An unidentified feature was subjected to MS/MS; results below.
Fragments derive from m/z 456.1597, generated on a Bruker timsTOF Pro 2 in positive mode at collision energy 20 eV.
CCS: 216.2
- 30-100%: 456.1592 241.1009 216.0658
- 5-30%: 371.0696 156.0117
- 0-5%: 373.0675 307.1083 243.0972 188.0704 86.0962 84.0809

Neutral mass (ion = [M+H]+): 456.1597 - 1.0073 = 455.1524 Da.
10 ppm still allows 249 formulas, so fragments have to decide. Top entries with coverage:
C16H25N9O3S2 +0.5 ppm, 99%
C24H21N7OS -0.9 ppm, 99%
C21H19F2N7O3 +1.5 ppm, 99%
C23H25N3O5S +2.0 ppm, 99%
Both C23H25N3O5S and C16H25N9O3S2 annotate the same product ions, yet the formula is C23H25N3O5S (+2.0 ppm, RDBE 13).
Diagnostic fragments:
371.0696 C18H15N2O5S+, loss of piperidine (C5H11N)
307.1083 C18H15N2O3+, loss of C5H11NO2S
216.0658 C12H10NO3+, loss of C11H16N2O2S
188.0704 C11H10NO2+, loss of C12H16N2O3S
156.0117 C6H6NO2S+, loss of C17H20N2O3
84.0809 C5H10N+, loss of C18H16N2O5S; tetrahydropyridinium (piperidine type)
These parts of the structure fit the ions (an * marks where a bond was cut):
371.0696 *S(=O)(=O)c1ccc(NC(=O)CCCN2C(=O)c3ccccc3C2=O)cc1
307.1083 *c1ccc(NC(=O)CCCN2C(=O)c3ccccc3C2=O)cc1
216.0658 *C(=O)CCCN1C(=O)c2ccccc2C1=O
188.0704 *CCCN1C(=O)c2ccccc2C1=O
The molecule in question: 4-(1,3-dioxo-2,3-dihydro-1H-isoindol-2-yl)-N-[4-(piperidine-1-sulfonyl)phenyl]butanamide (C23H25N3O5S), SMILES O=C(CCCN1C(=O)c2ccccc2C1=O)Nc1ccc(S(=O)(=O)N2CCCCC2)cc1.
